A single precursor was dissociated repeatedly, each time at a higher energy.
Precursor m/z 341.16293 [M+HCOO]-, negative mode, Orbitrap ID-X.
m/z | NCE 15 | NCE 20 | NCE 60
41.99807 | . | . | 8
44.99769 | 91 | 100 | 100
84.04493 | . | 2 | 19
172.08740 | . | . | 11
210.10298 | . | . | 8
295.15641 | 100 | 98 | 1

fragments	295.15641 C17H19N4O-, 172.08740 C10H10N3-, 84.04493 C4H6NO-
formula	C17H20N4O
smiles	O=C(NC1CCc2nnc(Cc3ccccc3)n2C1)C1CC1
